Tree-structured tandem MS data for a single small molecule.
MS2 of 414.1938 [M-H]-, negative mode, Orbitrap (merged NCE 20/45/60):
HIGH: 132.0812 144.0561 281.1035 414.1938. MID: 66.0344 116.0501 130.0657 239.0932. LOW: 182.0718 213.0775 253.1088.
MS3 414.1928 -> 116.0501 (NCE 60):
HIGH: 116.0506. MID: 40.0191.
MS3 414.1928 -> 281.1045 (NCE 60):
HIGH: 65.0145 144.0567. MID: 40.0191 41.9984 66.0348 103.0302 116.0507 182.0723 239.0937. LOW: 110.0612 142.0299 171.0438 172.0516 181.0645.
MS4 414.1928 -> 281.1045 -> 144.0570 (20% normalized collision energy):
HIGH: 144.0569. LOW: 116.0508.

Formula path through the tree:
C24H24N5O2- -(C16H18N4O2)-> C8H6N-
C24H24N5O2- -(C9H11N)-> C15H13N4O2- -(C7H7NO2)-> C8H6N3-
What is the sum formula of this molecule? C24H25N5O2
Report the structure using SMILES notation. CC1Cc2ccccc2N1C(=O)C1CCN(C(=O)c2cc(-c3ccncc3)n[nH]2)CC1
Which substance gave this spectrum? 2-METHYL-1-{1-[5-(PYRIDIN-4-YL)-1H-PYRAZOLE-3-CARBONYL]PIPERIDINE-4-CARBONYL}-2,3-DIHYDRO-1H-INDOLE
